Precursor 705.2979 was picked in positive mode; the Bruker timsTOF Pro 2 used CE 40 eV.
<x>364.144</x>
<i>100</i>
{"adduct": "[2M+Na]+", "formula": "C19H20FN3O2"}
